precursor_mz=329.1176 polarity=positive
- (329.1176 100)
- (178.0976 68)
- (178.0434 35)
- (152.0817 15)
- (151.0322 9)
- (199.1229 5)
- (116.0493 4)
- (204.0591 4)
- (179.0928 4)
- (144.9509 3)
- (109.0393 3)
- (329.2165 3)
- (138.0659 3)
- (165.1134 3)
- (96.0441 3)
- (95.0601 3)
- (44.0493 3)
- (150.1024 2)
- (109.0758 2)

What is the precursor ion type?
[M+H]+
Top-ranked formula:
C15H16N6OS
What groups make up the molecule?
methoxy; piperazine; thiophene; pyrimidine
Predicted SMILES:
COc1ccnc(N2CCN(c3ncnc4ccsc34)CC2)n1
MS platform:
Orbitrap ID-X
Energy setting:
stepped or merged NCE 20/45/60
